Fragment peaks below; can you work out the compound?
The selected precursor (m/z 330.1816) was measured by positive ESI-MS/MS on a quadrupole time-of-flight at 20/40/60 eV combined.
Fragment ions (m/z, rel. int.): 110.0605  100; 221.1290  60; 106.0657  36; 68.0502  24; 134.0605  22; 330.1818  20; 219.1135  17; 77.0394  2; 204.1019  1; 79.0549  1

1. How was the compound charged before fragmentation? [M+H-H2O]+
2. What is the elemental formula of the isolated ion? C18H24N3O3+
3. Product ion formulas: 221.1290 C12H17N2O2+; 219.1135 C12H15N2O2+; 134.0605 C8H8NO+; 110.0605 C6H8NO+; 106.0657 C7H8N+; 68.0502 C4H6N+
4. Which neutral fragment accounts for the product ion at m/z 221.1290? C6H7NO
5. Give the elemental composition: C18H25N3O4
6. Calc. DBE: 8
7. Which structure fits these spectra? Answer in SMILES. NC(=O)c1cc(OC2CCN(CC3CCC4(COC4)O3)CC2)ccn1
8. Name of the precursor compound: 4-{[1-({2,5-dioxaspiro[3.4]octan-6-yl}methyl)piperidin-4-yl]oxy}pyridine-2-carboxamide
